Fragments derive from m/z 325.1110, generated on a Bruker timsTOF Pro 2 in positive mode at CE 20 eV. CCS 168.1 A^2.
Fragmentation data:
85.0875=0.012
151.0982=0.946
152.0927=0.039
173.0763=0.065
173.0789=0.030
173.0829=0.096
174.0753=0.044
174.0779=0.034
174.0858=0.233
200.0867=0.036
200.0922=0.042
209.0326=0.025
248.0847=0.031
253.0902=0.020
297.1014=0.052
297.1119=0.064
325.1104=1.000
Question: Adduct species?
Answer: [M+Na]+
Question: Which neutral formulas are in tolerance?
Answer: C13H25Cl2FO2 (+0.7 ppm), C10H13F3N8 (+0.8 ppm), C10H22O10 (+1.6 ppm), C10H24FN2O3PS (-3.8 ppm), C19H20ClF (-6.5 ppm); 39 CHNOPSFCl formulas within 10 ppm
Question: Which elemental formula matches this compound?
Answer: C10H13F3N8
Question: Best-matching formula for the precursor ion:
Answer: C10H13F3N8Na+
Question: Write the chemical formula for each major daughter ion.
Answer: 174.0753 C6H9N5Na+, 152.0927 C6H10N5+, 151.0982 C7H11N4+
Question: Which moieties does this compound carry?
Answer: tertiary amine; pyrrolidine; trifluoromethyl
Question: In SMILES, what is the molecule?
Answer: FC(F)(F)Cn1nnnc1CN1CCCC1c1ncn[nH]1
